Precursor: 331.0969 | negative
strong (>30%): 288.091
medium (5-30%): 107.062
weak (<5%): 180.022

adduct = [M-H]-
formula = C16H17ClN4O2
precursor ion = C16H16ClN4O2-
smiles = CC(NC(=O)c1cnn2c1CCC2)(C(N)=O)c1cccc(Cl)c1
instrument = Bruker timsTOF Pro 2
collision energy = 20 eV
ccs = 181.6
